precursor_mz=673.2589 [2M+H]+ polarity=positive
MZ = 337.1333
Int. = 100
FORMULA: C15H20N4O3S
SMILES: Cn1cnc(-c2cccc(NS(=O)(=O)CC3CCCCO3)c2)n1
INSTRUMENT: Bruker timsTOF Pro 2
COLLISION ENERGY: 20 eV
CCS: 259.5
